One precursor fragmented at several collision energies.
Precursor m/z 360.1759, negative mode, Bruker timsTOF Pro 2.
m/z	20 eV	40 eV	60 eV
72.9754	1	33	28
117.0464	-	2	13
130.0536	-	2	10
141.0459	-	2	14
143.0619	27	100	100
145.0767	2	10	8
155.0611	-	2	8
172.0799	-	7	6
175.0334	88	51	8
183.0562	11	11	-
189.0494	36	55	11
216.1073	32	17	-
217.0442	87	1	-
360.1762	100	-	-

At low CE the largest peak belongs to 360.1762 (C19H26N3O2S-); by high CE, 143.0619 (C9H7N2-) is largest.
{"adduct": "[M-H]-", "fragments": "217.0442 C11H9N2OS-; 216.1073 C10H18NO2S-; 189.0494 C10H9N2S-; 175.0334 C9H7N2S-; 145.0767 C9H9N2-; 143.0619 C9H7N2-; 130.0536 C8H6N2-; 117.0464 C7H5N2-", "formula": "C19H27N3O2S", "smiles": "C(SC(C)c1nc2ccccc2[nH]1)C(=O)N(CCO)C1CCCCC1"}
